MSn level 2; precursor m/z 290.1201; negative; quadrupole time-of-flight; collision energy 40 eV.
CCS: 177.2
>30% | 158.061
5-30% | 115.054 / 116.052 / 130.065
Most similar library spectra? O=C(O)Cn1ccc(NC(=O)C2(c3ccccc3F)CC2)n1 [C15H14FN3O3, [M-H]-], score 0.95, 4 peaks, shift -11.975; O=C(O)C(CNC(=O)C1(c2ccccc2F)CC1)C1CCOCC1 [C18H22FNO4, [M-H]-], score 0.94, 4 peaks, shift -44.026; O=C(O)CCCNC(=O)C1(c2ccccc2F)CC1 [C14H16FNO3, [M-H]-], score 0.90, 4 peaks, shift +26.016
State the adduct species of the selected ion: [M-H]-
Monoisotopic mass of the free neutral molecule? 291.1271
Give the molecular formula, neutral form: C16H18FNO3
Deduce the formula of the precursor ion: C16H17FNO3-
Fragment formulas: 158.061 C10H8NO-; 130.065 C9H8N-; 115.054 C9H7-
How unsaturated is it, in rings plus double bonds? 8
Identify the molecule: 1-[1-(2-fluorophenyl)cyclopropanecarbonyl]piperidine-3-carboxylic acid
Structure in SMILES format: O=C(O)C1CCCN(C(=O)C2(c3ccccc3F)CC2)C1
